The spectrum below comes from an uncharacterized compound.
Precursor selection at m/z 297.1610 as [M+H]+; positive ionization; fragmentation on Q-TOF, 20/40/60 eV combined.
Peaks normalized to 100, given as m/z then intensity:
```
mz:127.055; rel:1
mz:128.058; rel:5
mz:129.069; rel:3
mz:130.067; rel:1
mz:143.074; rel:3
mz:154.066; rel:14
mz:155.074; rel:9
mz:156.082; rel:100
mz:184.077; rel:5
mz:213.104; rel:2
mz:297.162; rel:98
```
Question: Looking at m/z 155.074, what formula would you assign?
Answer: C11H9N+
Question: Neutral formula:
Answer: C18H20N2O2
Question: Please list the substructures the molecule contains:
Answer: amide; alcohol; benzene ring; pyridine
Question: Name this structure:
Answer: 1-(3-cyclopropyl-3-hydroxyazetidin-1-yl)-3-(quinolin-4-yl)propan-1-one
Question: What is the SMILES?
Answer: O=C(CCc1ccnc2ccccc12)N1CC(O)(C2CC2)C1
